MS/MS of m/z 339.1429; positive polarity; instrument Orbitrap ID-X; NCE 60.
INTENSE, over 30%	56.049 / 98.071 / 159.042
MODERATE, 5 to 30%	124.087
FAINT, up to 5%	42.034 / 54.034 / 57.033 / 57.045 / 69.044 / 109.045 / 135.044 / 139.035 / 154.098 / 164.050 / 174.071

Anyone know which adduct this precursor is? [M+H]+
Provide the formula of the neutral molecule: C16H17F3N4O
Proposed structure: Cc1nc(C)n(C2CN(C(=O)Cc3ccccc3C(F)(F)F)C2)n1
